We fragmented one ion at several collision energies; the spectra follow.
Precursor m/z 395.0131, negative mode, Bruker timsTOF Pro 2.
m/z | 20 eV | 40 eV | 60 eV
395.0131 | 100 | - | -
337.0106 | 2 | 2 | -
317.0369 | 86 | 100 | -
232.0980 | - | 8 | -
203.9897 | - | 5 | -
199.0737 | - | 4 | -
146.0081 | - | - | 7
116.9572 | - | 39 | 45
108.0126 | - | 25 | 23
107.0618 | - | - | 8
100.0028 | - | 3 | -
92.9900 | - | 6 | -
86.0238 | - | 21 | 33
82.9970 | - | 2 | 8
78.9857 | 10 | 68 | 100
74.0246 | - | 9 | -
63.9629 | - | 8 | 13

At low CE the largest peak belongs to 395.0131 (C13H16ClN2O6S2-); by high CE, 78.9857 (CH3O2S-) is largest.
{"adduct": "[M-H]-", "fragments": "317.0369 C12H14ClN2O4S-, 116.9572 C4H2ClS-, 108.0126 C2H6NO2S-, 86.0238 C3H4NO2-, 78.9857 CH3O2S-, 63.9629 O2S-", "formula": "C13H17ClN2O6S2", "smiles": "CS(=O)(=O)N(CC(=O)O)CC1CN(C(=O)c2sccc2Cl)CCO1"}
